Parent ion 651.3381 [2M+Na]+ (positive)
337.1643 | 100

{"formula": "C17H22N4O2", "fragments": "337.1643 C17H22N4NaO2+", "instrument": "Bruker timsTOF Pro 2", "collision_energy": "40 eV", "ccs": "264.7"}
